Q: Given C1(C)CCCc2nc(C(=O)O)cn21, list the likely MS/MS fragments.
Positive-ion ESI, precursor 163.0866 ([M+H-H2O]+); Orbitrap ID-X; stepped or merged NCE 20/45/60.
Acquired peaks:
DOMINANT [> 30 %] at m/z 121.076 [C7H9N2+], 163.086 [C9H11N2O+].
INTERMEDIATE [5–30 %] at m/z 45.033, 52.018, 53.026, 66.033, 79.029 [C4H3N2+], 80.036 [C4H4N2+], 93.044 [C5H5N2+], 106.052 [C6H6N2+], 121.039 [C6H5N2O+].
MINOR [≤ 5 %] at m/z 41.038 [C3H5+].
